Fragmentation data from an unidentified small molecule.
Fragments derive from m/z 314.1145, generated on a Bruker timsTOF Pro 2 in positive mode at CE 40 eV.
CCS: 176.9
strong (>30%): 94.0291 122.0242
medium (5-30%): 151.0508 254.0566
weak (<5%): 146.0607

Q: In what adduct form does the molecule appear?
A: [M+H]+
Q: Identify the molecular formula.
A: C16H15N3O4
Q: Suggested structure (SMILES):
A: CC(C)Oc1cccnc1C(=O)Nc1ccc2oc(=O)[nH]c2c1
Q: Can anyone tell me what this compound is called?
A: N-(2-oxo-2,3-dihydro-1,3-benzoxazol-5-yl)-3-(propan-2-yloxy)pyridine-2-carboxamide
